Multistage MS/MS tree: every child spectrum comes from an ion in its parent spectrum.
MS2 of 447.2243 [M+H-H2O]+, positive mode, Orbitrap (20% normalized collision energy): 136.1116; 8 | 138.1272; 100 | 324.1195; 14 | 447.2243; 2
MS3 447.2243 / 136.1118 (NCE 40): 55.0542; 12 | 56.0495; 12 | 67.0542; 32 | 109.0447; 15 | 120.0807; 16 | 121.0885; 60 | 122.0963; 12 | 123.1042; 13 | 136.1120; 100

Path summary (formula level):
C28H29F2N2O+, minus C19H15F2NO gives C9H14N+
formula: C28H30F2N2O2
smiles: CC1(C)C=C(CN2CC(=Cc3ccc(F)cc3)C(=O)C(=Cc3ccc(F)cc3)C2)C(C)(C)N1O
